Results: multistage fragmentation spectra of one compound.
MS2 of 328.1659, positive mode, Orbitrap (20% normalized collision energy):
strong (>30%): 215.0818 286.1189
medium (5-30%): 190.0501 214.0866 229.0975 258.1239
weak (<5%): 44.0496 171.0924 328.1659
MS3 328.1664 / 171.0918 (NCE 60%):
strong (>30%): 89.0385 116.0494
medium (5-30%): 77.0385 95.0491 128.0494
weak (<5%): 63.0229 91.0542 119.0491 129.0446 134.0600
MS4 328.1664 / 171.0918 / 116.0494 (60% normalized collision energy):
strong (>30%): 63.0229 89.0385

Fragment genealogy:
C18H22N3O3+, minus C7H11NO3 gives C11H11N2+, minus C3H5N gives C8H6N+
Adduct	[M+H]+
Formula	C18H21N3O3
Smiles	CCCOc1nc2ccccc2cc1C(=O)N1CCCNC(=O)C1
